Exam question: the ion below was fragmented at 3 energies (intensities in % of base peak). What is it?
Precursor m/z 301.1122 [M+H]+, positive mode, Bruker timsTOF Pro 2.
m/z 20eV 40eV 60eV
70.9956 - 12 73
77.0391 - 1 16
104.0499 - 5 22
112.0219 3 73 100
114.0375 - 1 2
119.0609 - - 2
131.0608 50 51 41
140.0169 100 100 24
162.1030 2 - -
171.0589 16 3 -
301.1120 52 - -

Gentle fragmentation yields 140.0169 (C6H6NOS+) as the main ion, while stronger fragmentation makes 112.0219 (C5H6NS+) the main ion.
1. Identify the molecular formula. C15H16N4OS
2. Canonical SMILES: Cc1nc(C)c(C(=O)N(C)Cc2nc3ccccc3[nH]2)s1
3. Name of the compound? N-[(1H-1,3-benzodiazol-2-yl)methyl]-N,2,4-trimethyl-1,3-thiazole-5-carboxamide
